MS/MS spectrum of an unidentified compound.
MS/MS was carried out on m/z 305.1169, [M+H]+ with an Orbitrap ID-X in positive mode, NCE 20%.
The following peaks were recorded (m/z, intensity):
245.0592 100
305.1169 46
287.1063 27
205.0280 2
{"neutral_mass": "304.1091", "formula": "C15H17ClN4O", "groups": "alcohol, nitrile, pyridine, pyrrolidine, imidazole, aryl chloride", "smiles": "CC(O)CC1CCCN1c1nc2cc(Cl)ccn2c1C#N", "name": "7-chloro-2-[2-(2-hydroxypropyl)pyrrolidin-1-yl]imidazo[1,2-a]pyridine-3-carbonitrile"}
